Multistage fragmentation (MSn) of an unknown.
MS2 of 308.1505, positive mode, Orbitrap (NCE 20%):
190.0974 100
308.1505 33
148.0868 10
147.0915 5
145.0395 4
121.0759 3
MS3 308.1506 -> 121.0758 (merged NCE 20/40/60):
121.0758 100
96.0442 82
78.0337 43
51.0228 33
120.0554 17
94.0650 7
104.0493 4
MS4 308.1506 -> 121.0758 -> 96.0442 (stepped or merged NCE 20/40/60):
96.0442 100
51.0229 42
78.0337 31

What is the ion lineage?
C17H18N5O+ -(C10H9N3O)-> C7H9N2+
{"adduct": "[M+H]+", "formula": "C17H17N5O", "smiles": "c1ccc(-c2noc(N3CCN(c4ccccn4)CC3)n2)cc1", "name": "1-(3-PHENYL-1,2,4-OXADIAZOL-5-YL)-4-(PYRIDIN-2-YL)PIPERAZINE"}
